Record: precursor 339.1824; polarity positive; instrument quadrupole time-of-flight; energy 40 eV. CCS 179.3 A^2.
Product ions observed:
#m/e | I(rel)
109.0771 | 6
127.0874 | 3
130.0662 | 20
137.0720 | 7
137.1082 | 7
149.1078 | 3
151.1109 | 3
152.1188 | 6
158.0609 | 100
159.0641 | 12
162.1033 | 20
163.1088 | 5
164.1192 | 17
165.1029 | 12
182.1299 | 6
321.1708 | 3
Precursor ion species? [M+H]+
Which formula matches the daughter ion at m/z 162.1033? C9H12N3+
Identify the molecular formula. C19H22N4O2
Ring/double-bond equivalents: 11
Candidate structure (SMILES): CCn1ccnc1C1OCCC1NCc1cc2ccccc2nc1O
Structure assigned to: 3-({[(2S,3S)-2-(1-ethyl-1H-imidazol-2-yl)oxolan-3-yl]amino}methyl)quinolin-2-ol
